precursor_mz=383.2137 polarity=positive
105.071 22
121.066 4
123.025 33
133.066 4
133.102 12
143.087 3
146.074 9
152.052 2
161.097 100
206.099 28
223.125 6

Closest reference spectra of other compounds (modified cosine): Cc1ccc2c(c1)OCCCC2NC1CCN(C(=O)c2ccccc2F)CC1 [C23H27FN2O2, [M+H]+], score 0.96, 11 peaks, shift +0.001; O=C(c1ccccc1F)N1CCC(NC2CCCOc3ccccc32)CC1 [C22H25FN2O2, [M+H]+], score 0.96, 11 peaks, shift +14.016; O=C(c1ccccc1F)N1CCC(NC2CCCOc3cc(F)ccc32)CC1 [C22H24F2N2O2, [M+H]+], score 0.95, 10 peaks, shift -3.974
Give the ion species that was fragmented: [M+H]+
Candidate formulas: C14H29F2N6O2P (+1.7 ppm), C23H27FN2O2 (+2.0 ppm), C21H26F4N2 (+8.4 ppm), C12H31N8O2PS (+9.4 ppm); 55 CHNOPSFCl formulas within 10 ppm
Which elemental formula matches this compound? C23H27FN2O2
Peak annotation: 223.125 C12H16FN2O+, 206.099 C12H13FNO+, 123.025 C7H4FO+
Degrees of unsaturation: 11
List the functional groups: amide, secondary amine, benzene ring, piperidine, aryl fluoride
Candidate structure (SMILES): Cc1ccc2c(c1)C(NC1CCN(C(=O)c3ccccc3F)CC1)CCCO2
Compound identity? 1-(2-fluorobenzoyl)-N-(7-methyl-2,3,4,5-tetrahydro-1-benzoxepin-5-yl)piperidin-4-amine
Instrument: Bruker timsTOF Pro 2
Which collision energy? 40 eV
Collision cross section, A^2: 189.9
